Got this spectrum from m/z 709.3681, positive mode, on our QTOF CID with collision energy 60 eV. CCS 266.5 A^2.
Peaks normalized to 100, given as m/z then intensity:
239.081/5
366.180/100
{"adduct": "[2M+Na]+", "formula": "C19H25N3O3", "rdbe": "9", "smiles": "O=C(NCCN1CCc2ccccc2C1=O)N1CCC2(CCOC2)C1", "name": "N-[2-(1-oxo-1,2,3,4-tetrahydroisoquinolin-2-yl)ethyl]-2-oxa-7-azaspiro[4.4]nonane-7-carboxamide"}
